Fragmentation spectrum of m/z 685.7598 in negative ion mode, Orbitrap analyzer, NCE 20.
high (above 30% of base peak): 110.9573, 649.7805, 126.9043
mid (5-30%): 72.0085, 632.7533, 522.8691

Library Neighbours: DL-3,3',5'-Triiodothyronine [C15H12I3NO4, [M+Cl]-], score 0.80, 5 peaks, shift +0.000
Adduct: [M+Cl]-
Neutral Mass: 650.7901
Formula: C15H12I3NO4
Precursor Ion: C15H12ClI3NO4-
Fragments: 649.7805 C15H11I3NO4-; 632.7533 C15H8I3O4-; 72.0085 C2H2NO2-
Neutral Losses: ClH (hydrogen chloride) to 649.7805
Class: Amino acids, peptides, and analogues
Np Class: Amino acids and Peptides > Small peptides > Aminoacids
Groups: carboxylic acid; phenol; primary amine; benzene ring
Smiles: c1(I)cc(Oc2c(I)cc(CC(N)C(=O)O)cc2I)ccc1O
Name: liothyronine
Main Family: Hominidae
